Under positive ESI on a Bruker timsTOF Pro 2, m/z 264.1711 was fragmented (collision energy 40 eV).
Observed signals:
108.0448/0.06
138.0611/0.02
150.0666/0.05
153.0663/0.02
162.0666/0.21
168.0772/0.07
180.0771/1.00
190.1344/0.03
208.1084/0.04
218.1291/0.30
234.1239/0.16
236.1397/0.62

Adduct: [M+H]+
Formula: C14H21N3O2
Groups: ester; aniline nitrogen; pyrrolidine; pyrimidine
Smiles: CCOC(=O)c1c(C)nc(N2CCC(C)C2)nc1C
